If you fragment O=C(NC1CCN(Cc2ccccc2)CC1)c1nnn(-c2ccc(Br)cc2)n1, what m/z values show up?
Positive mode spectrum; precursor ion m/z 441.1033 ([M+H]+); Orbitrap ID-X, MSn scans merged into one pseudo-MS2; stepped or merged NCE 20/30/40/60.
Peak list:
above 30% of base peak: m/z 65.0385 [C5H5+] 91.0540 [C7H7+] 217.1336 [C13H17N2O+]
5-30%: m/z 51.0229 [C4H3+] 63.0228 [C5H3+] 441.1034 [C20H22BrN6O+]
below 5%: m/z 41.0386 [C3H5+] 111.0915 [C6H11N2+] 174.1277 [C12H16N+] 413.0974
